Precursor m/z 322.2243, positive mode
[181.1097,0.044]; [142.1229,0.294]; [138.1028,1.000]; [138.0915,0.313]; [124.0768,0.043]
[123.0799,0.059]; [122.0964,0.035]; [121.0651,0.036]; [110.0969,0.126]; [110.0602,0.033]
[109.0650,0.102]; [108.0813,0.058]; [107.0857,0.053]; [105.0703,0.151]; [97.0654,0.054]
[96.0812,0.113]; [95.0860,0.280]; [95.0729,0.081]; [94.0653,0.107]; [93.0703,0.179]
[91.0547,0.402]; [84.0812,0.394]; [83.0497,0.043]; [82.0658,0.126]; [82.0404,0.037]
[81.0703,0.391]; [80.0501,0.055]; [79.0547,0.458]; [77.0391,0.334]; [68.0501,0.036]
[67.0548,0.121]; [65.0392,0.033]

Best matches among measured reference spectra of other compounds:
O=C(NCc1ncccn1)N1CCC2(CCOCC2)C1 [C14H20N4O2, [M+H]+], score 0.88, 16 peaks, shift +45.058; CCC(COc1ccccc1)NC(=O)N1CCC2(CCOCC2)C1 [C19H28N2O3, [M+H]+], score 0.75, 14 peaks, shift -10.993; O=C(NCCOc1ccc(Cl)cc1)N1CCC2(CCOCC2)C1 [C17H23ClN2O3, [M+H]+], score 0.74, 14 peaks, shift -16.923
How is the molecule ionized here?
[M+H]+
Composition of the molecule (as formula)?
C16H27N5O2
Any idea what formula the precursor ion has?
C16H28N5O2+
Give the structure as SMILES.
CC(C)(C)c1nc(CNC(=O)N2CCC3(CCOCC3)C2)n[nH]1
Structure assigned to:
N-[(5-tert-butyl-1H-1,2,4-triazol-3-yl)methyl]-8-oxa-2-azaspiro[4.5]decane-2-carboxamide
Which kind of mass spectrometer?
Bruker timsTOF Pro 2
CE:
60 eV
Collision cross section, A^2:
186.2
